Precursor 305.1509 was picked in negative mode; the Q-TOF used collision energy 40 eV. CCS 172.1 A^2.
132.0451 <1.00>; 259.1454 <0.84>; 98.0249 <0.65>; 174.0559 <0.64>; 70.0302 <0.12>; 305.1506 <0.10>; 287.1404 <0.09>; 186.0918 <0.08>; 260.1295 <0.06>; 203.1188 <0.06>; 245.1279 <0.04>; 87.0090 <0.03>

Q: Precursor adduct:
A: [M-H]-
Q: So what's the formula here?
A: C16H22N2O4
Q: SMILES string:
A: CC(O)(CNC(=O)c1ccccc1N1CCCCC1)C(=O)O
